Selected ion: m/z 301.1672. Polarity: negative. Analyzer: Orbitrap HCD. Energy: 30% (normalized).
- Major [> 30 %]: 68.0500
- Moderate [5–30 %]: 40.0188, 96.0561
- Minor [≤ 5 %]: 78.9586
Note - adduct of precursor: [M-H]-
Neutral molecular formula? C16H22N4O2
PRECURSOR_FORMULA: C16H21N4O2-
Tentative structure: CCn1nncc1C(=O)NC(C)c1ccc(OC(C)C)cc1
